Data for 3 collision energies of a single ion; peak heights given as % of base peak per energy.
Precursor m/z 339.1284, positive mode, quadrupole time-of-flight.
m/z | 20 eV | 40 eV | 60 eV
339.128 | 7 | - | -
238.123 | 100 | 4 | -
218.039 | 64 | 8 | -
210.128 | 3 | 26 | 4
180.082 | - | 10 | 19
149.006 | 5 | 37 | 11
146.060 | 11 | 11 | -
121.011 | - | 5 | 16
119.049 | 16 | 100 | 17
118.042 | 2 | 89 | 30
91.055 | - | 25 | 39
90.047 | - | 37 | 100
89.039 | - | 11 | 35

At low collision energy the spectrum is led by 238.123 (C16H16NO+); at high energy, 90.047 (C7H6+) takes over.
What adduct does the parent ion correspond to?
[M+H]+
From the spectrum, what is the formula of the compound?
C18H18N4OS
Proposed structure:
CCc1cccc(NC(=O)c2ccc(CSc3nnc[nH]3)cc2)c1
Which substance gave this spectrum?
N-(3-ethylphenyl)-4-[(4H-1,2,4-triazol-3-ylsulfanyl)methyl]benzamide
